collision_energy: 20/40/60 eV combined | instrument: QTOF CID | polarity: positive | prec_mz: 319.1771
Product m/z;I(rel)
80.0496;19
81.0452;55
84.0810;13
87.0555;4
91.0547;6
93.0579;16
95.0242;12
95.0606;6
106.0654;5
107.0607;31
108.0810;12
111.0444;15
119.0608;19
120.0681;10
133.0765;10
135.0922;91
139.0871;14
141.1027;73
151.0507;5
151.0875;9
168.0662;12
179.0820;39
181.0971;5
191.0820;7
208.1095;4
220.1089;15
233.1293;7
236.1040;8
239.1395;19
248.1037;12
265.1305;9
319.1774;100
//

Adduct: [M+H]+
Formula: C16H22N4O3
Precursor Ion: C16H23N4O3+
Smiles: O=C1CN(C(=O)C2CCCOC2c2cn[nH]c2)CN1CC1CC1
Name: 3-(cyclopropylmethyl)-1-[(2R,3R)-2-(1H-pyrazol-4-yl)oxane-3-carbonyl]imidazolidin-4-one
